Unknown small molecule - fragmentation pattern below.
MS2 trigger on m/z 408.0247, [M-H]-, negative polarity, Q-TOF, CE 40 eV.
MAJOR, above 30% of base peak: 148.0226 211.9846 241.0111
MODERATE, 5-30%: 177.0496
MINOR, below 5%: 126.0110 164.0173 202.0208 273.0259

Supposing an [M-H]- ion, M works out to 408.0247 + 1.0073 = 409.0320 Da.
Formula: C17H16ClN3O3S2, -0.5 ppm, RDBE 11 (one of 246 candidates at 10 ppm).
Assign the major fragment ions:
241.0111 C9H9N2O2S2-, loss of C8H6ClNO
211.9846 C8H6NO2S2-, loss of C9H9ClN2O
148.0226 C8H6NS-, loss of C9H9ClN2O3S
Which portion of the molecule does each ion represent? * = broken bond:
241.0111 *N(C)S(=O)(=O)c1ccc2nc(C)sc2c1
211.9846 *S(=O)(=O)c1ccc2nc(C)sc2c1
148.0226 *c1ccc2nc(C)sc2c1
Correct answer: Cc1nc2ccc(S(=O)(=O)N(C)CC(=O)Nc3cccc(Cl)c3)cc2s1 with formula C17H16ClN3O3S2
